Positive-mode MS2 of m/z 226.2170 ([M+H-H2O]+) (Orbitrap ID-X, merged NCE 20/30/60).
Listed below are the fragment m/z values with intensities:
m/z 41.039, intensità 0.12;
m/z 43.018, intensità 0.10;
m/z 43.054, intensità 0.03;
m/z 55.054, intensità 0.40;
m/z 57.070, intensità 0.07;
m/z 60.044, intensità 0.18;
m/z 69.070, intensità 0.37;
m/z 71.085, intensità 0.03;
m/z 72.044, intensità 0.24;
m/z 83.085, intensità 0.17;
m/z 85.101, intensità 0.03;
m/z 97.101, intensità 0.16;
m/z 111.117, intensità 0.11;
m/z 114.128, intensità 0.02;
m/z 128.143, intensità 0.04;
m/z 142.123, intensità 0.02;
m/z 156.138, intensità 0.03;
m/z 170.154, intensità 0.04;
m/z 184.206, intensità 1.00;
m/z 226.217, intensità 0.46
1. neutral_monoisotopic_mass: 243.2198
2. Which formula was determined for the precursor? C14H28NO+
3. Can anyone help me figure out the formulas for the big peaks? 184.206 C12H26N+; 72.044 C3H6NO+; 69.070 C5H9+; 60.044 C2H6NO+; 55.054 C4H7+
4. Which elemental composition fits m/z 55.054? C4H7+
5. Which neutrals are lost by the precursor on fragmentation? C2H2O (ketene) to 184.206
6. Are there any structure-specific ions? 57.070 = butyl cation
7. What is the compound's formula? C14H29NO2
8. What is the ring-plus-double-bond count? 1
9. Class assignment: Organic oxygen compounds > Organooxygen compounds > Alcohols and polyols
10. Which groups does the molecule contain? amide, alcohol, long alkyl chain
11. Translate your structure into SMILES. CC(=O)NCCCCCCCCCC(C)(C)O
